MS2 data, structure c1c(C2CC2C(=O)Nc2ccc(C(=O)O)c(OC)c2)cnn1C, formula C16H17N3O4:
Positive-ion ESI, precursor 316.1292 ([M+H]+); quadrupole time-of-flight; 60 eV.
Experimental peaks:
65.0394;7% | 77.0393;31% [C6H5+] | 78.0348;9% [C5H4N+] | 79.0423;44% [C5H5N+] | 80.0501;63% [C5H6N+] | 92.0502;48% [C6H6N+] | 93.0536;45% | 94.0658;88% [C6H8N+]
104.0498;20% [C7H6N+] | 105.0459;49% [C6H5N2+] | 107.0372;100% [C6H5NO+] | 109.0526;8% [C6H7NO+] | 120.0452;22% [C7H6NO+] | 121.0765;64% [C7H9N2+] | 122.0605;9% [C7H8NO+] | 134.0484;21% [C7H6N2O+]
135.0319;37% [C7H5NO2+] | 146.0610;11% [C9H8NO+] | 150.0555;93% [C8H8NO2+]
